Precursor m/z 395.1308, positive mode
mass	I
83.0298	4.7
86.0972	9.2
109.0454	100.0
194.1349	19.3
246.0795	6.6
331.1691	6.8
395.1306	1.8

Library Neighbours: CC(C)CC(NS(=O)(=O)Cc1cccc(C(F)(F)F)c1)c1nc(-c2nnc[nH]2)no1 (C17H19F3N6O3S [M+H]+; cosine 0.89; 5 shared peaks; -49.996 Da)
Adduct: [M+H]+
Formula: C16H19FN6O3S
Fragments: 109.0454 C7H6F+, 86.0972 C5H12N+
Smiles: CC(C)(C)C(NS(=O)(=O)Cc1ccc(F)cc1)c1nc(-c2nnc[nH]2)no1
Instrument: Bruker timsTOF Pro 2
Collision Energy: 20/40/60 eV combined
Ccs: 191.3
